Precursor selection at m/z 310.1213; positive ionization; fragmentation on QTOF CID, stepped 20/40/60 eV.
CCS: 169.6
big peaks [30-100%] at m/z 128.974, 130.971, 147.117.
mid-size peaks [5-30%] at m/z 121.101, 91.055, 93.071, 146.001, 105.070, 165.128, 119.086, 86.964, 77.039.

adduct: [M+H]+
formula: C16H20ClNO3
fragments: 165.128 C11H17O+; 147.117 C11H15+; 146.001 C5H5ClNO2+; 128.974 C5H2ClO2+; 121.101 C9H13+; 105.070 C8H9+; 93.071 C7H9+; 91.055 C7H7+
smiles: O=C(c1ccoc1Cl)N1CC2(CCC2)C1C1CCOCC1
name: 2-(2-chlorofuran-3-carbonyl)-1-(oxan-4-yl)-2-azaspiro[3.3]heptane
